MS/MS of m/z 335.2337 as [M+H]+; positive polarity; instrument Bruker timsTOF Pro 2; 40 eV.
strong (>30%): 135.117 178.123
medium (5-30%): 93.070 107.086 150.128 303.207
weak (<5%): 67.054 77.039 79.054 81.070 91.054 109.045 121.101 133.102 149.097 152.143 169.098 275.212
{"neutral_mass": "334.2256", "precursor_ion": "C19H31N2O3+", "fragments": "303.207 C18H27N2O2+; 178.123 C11H16NO+; 150.128 C10H16N+; 135.117 C10H15+; 93.070 C7H9+", "formula": "C19H30N2O3", "smiles": "COC(=O)C1(CNC(=O)N2CC3CC4CC(C3)CC2C4)CCCC1"}
